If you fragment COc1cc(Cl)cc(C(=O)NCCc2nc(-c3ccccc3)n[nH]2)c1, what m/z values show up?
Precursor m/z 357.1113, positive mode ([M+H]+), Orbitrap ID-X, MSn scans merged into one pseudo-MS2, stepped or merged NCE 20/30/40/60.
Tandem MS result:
strong (>30%): 169.0050 172.0868
medium (5-30%): 54.0338 63.0228 69.0446 95.0490 104.0494 119.0602 125.9865 129.0100 159.0206 357.1109
weak (<5%): 43.0291 51.0229 65.0385 75.0228 77.0385 92.0494 139.0057 339.1004
